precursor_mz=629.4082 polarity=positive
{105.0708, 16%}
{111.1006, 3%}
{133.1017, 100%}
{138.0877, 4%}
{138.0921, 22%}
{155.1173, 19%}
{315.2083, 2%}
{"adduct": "[2M+H]+", "formula": "C19H26N2O2", "precursor_ion": "C38H53N4O4+", "groups": "amide; lactam; benzene ring", "smiles": "Cc1ccccc1C(C)(C)C(=O)NC1CCC(=O)NC12CCC2", "name": "2-methyl-2-(2-methylphenyl)-N-{6-oxo-5-azaspiro[3.5]nonan-9-yl}propanamide", "instrument": "Bruker timsTOF Pro 2", "collision_energy": "60 eV", "ccs": "251.2"}
